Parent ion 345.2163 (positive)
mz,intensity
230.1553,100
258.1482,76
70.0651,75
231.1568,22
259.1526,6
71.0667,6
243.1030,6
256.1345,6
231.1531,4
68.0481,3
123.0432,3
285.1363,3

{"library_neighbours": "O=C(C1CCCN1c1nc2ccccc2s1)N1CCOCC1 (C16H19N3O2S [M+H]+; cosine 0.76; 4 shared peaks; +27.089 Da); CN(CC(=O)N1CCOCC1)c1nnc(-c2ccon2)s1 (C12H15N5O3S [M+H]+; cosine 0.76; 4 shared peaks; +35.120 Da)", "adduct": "[M+H]+", "formula": "C20H28N2O3", "neutral_losses": "C4H9NO (morpholine) to 258.1482", "rdbe": "8", "smiles": "C(C(=O)N1CCCC1C(=O)N1CCOCC1)C(C)c1ccccc1C", "name": "3-(2-methylphenyl)-1-[2-(morpholine-4-carbonyl)pyrrolidin-1-yl]butan-1-one", "instrument": "Bruker timsTOF Pro 2", "collision_energy": "20 eV", "ccs": "181.9"}
